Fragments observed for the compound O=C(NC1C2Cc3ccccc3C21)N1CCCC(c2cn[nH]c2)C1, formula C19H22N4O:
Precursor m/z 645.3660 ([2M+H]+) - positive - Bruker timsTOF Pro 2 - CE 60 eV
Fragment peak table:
81.0454 7 C4H5N2+
107.0592 7 C6H7N2+
143.0490 4 C10H7O+
150.1039 10 C8H12N3+
151.0981 6 C7H11N4+
178.0969 100 C9H12N3O+
CCS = 235.2
